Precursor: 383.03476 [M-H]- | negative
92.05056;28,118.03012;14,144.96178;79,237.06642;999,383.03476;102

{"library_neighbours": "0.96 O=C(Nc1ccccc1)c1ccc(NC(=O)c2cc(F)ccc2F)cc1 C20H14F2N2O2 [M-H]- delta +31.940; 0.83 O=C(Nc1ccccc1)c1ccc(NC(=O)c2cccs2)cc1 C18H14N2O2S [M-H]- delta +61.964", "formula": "C20H14Cl2N2O2", "fragments": "237.06642 C14H9N2O2-; 144.96178 C6H3Cl2-", "smiles": "O=C(Nc1ccccc1)c1ccc(NC(=O)c2ccc(Cl)cc2Cl)cc1", "instrument": "Orbitrap ID-X", "collision_energy": "NCE 30%"}
